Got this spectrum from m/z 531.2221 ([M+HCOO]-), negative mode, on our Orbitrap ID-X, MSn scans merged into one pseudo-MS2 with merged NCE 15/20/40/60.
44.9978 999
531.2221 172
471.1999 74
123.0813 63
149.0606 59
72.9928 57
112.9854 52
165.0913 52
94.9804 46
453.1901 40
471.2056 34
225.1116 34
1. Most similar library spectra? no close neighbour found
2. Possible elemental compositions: C16H36ClN8O5P (+0.9 ppm), C20H35Cl2F3N6 (-2.8 ppm), C27H34O8 (-3.0 ppm), C18H31ClN10O4 (+4.3 ppm), C28H32F2O5 (+4.4 ppm); 117 CHNOPSFCl formulas within 5 ppm
3. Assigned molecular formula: C27H34O8
4. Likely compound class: Lipids and lipid-like molecules > Prenol lipids > Triterpenoids
5. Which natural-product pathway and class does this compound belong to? Terpenoids; Triterpenoids; Limonoids
6. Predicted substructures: ester; lactone; ketone; alcohol; methoxy; furan
7. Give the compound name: Methyl 6-hydroxyangolensate
8. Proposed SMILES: C1(=C)C2CCC3(C)C(c4ccoc4)OC(=O)CC13OC1CC(=O)C(C)(C)C(C(O)C(=O)OC)C12C
